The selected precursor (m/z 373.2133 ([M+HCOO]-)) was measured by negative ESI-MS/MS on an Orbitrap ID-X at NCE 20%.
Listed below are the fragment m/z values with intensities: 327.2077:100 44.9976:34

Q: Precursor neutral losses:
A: CH2O2 (formic acid from the adduct) to 327.2077
Q: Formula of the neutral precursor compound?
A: C20H28N2O2
Q: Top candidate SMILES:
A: O=C(Nc1ccc(C(=O)N2CCCCCC2)cc1)C1CCCCC1
